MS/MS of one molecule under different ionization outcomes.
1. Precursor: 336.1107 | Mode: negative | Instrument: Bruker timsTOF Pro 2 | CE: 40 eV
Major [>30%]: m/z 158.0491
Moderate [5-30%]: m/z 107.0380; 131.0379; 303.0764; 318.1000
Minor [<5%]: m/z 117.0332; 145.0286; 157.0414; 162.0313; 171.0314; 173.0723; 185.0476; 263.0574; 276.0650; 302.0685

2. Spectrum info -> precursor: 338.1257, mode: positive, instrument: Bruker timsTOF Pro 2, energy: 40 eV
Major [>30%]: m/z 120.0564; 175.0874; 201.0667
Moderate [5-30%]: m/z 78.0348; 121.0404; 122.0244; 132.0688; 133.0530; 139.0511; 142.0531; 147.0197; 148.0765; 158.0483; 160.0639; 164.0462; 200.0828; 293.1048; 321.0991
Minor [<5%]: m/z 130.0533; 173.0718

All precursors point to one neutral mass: 337.1180 from 336.1107 as [M-H]-, 337.1184 from 338.1257 as [M+H]+.
1. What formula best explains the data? C17H15N5O3
2. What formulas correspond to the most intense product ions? from the [M-H]- precursor, 318.1000 C17H12N5O2-, 303.0764 C16H9N5O2-, 173.0723 C10H9N2O-
3. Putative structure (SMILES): COc1ccc(-n2ccc(C(=O)Nc3cnccc3C(N)=O)n2)cc1
